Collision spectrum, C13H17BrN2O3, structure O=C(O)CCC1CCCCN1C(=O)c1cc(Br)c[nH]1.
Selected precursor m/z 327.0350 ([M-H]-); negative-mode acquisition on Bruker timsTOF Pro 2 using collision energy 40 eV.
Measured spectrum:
327.034:35, 283.046:999, 265.034:250, 187.936:194, 186.952:31, 170.933:42, 156.103:669, 143.946:977, 138.092:82, 110.097:31, 78.919:348
CCS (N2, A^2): 167.2
